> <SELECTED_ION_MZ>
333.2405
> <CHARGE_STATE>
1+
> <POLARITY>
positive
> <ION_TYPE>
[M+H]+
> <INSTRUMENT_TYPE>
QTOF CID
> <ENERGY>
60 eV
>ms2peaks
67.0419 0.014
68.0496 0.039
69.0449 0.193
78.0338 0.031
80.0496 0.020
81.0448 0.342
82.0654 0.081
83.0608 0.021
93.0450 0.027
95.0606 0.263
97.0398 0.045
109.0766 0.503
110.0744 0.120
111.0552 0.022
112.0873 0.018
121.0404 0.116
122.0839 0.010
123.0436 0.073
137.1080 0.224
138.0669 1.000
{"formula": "C17H28N6O", "rdbe": "7", "groups": "urea; pyrazole", "smiles": "c1c(C(CC)NC(=O)Nc2c(C)nn(C(C)C)c2C)cnn1CC"}
